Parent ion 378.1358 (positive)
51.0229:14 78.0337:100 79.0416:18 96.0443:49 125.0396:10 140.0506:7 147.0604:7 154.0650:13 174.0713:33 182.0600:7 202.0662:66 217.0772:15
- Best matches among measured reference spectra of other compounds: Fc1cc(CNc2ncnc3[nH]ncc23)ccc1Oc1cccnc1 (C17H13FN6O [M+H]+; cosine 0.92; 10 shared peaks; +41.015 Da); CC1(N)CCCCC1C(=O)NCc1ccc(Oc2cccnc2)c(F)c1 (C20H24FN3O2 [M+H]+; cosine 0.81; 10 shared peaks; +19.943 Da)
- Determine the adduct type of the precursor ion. [M+H]+
- Neutral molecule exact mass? 377.1288
- Assigned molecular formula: C20H16FN5O2
- What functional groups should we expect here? amide; benzene ring; pyridine; aryl fluoride
- Write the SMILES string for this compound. O=C(Cn1nnc2ccccc21)NCc1ccc(Oc2cccnc2)c(F)c1
- Name: 2-(1H-1,2,3-benzotriazol-1-yl)-N-{[3-fluoro-4-(pyridin-3-yloxy)phenyl]methyl}acetamide
- Instrument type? Orbitrap ID-X
- Which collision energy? NCE 60%
